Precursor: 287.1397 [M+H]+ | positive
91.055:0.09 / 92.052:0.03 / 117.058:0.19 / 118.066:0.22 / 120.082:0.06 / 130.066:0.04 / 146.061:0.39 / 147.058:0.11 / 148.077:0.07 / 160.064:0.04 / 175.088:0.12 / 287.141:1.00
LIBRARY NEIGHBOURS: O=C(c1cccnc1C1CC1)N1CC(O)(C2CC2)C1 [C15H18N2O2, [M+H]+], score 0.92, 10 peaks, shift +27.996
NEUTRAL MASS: 286.1317
CANDIDATE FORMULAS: C7H20FN6O3P (+2.0 ppm), C16H18N2O3 (+2.4 ppm), C14H23O4P (-3.4 ppm), C11H24F2N2S2 (-8.6 ppm), C9H23FN4OS2 (+9.4 ppm); 30 CHNOPSFCl formulas within 10 ppm
FORMULA: C16H18N2O3
FRAGMENTS: 146.061 C9H8NO+; 118.066 C8H8N+; 117.058 C8H7N+
GROUPS: carboxylic acid; amide; pyridine; piperidine
SMILES: O=C(O)C1C2CCN(C(=O)c3cccnc3C3CC3)CC21
INSTRUMENT: Bruker timsTOF Pro 2
COLLISION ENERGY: 20/40/60 eV combined
CCS: 169.7
